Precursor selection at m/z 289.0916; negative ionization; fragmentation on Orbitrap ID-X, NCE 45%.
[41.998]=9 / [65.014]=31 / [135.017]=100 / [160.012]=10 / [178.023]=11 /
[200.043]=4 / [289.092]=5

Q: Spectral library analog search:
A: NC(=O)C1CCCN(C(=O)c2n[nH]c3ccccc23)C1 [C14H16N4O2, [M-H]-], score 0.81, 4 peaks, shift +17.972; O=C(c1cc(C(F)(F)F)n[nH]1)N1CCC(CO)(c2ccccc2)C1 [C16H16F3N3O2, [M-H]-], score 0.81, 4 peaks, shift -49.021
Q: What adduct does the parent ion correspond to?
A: [M-H]-
Q: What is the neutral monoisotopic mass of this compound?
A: 290.0991
Q: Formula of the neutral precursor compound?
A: C11H13F3N4O2
Q: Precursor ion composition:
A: C11H12F3N4O2-
Q: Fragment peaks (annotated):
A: 178.023 C5H3F3N3O-, 135.017 C4H2F3N2-, 65.014 C3HN2-
Q: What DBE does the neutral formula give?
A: 6
Q: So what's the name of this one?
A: 1-[3-(trifluoromethyl)-1H-pyrazole-5-carbonyl]piperidine-3-carboxamide
Q: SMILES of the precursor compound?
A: NC(=O)C1CCCN(C(=O)c2cc(C(F)(F)F)[nH]n2)C1
